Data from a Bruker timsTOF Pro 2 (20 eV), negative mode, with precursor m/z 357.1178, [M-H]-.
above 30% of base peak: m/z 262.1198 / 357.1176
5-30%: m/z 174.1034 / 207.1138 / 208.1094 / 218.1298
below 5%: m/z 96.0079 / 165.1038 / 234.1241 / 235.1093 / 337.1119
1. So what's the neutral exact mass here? 358.1253
2. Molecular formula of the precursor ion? C15H16F3N4O3-
3. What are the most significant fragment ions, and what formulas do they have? 208.1094 C10H14N3O2-; 207.1138 C11H15N2O2-; 174.1034 C10H12N3-
4. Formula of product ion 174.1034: C10H12N3-
5. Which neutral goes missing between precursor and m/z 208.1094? C5H2F3NO
6. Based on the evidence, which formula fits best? C15H17F3N4O3
7. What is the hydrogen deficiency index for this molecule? 8
8. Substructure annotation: amide; pyrazole; trifluoromethyl
9. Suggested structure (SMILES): CC1Cc2c(nn(C)c2C(=O)NCc2cc(C(F)(F)F)no2)C(C)O1
